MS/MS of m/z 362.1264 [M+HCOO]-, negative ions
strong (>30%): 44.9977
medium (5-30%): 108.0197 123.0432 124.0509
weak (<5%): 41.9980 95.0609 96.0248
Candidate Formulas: C15H24FNOS2 (-0.4 ppm), C15H16FN5O2 (-1.9 ppm), C10H25ClN3O4P (+3.4 ppm), C8H21F2N7S2 (+4.4 ppm); 23 CHNOPSFCl formulas within 5 ppm
Formula: C15H16FN5O2
Smiles: CC(=O)Nc1cnn(C2CCN(C(=O)c3ccncc3F)C2)c1
Name: N-{1-[1-(3-fluoropyridine-4-carbonyl)pyrrolidin-3-yl]-1H-pyrazol-4-yl}acetamide
Instrument: Orbitrap ID-X
Collision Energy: NCE 60
